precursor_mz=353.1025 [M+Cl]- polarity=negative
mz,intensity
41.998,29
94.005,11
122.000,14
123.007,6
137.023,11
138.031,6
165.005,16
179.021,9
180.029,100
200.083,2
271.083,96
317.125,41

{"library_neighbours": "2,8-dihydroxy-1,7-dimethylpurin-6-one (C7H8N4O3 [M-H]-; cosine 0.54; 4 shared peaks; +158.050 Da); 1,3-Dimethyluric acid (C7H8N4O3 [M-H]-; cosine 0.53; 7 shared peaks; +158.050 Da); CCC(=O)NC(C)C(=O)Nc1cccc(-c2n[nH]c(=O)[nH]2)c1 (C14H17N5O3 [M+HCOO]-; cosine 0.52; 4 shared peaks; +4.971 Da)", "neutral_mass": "318.1328", "candidate_formulas": "C15H18N4O4 (+0.9 ppm), C8H24ClN6O3P (-1.6 ppm), C18H17F3N2 (-4.0 ppm); 23 CHNOPSFCl formulas within 5 ppm", "formula": "C15H18N4O4", "neutral_losses": "ClH (hydrogen chloride) to 317.125", "smiles": "CCOC(=O)N(C)c1c(N)n(Cc2ccccc2)c(=O)[nH]c1=O", "instrument": "Orbitrap ID-X, MSn scans merged into one pseudo-MS2", "collision_energy": "NCE 20/30/40/60 merged"}
